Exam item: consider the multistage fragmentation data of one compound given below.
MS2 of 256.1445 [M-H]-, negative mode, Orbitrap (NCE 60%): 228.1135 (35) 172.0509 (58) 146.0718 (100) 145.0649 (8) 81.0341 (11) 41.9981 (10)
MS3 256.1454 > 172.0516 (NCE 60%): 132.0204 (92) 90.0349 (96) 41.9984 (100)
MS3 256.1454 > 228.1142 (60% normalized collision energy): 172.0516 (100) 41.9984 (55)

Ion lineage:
C15H18N3O- -(C6H12)-> C9H6N3O-
C15H18N3O- -(C2H4)-> C13H14N3O-
Question: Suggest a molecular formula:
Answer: C15H19N3O
Question: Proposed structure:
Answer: Cc1cccn2c(NC(=O)C(C)C3CCC3)cnc12
